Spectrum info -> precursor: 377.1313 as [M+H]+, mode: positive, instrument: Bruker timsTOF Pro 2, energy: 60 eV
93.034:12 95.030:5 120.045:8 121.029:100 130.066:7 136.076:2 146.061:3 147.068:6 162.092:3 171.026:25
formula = C19H18F2N2O4
fragments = 171.026 C8H5F2O2+; 147.068 C9H9NO+; 130.066 C9H8N+; 121.029 C7H5O2+; 120.045 C7H6NO+; 95.030 C6H4F+; 93.034 C6H5O+
smiles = COc1ccccc1N1CCC(NC(=O)c2ccc(OC(F)F)cc2)C1=O
